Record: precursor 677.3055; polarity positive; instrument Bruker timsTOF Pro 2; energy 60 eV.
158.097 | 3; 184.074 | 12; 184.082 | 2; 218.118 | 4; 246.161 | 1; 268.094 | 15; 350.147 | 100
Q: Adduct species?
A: [2M+Na]+
Q: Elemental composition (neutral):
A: C18H21N3O3
Q: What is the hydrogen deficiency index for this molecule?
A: 10
Q: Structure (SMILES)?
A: c1c(C)cccc1C(=O)N1CCOC(C)C1c1nc(C2CC2)no1
Q: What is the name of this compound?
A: (2R,3S)-3-(3-cyclopropyl-1,2,4-oxadiazol-5-yl)-2-methyl-4-(3-methylbenzoyl)morpholine
